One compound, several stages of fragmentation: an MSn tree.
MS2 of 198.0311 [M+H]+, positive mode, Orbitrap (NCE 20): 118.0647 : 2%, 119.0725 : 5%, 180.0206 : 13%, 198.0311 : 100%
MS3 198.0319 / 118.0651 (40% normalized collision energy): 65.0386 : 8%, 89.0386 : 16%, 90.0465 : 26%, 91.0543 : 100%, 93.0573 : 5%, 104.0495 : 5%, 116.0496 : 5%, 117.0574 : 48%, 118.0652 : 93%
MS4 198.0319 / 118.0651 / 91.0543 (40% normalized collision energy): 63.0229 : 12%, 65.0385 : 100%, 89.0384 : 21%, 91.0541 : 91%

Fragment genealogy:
C9H9ClNO2+, minus CHClO2 gives C8H8N+, minus CHN gives C7H7+
Question: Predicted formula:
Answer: C9H8ClNO2
Question: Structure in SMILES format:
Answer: O=C(O)c1cc2c(cc1Cl)NCC2
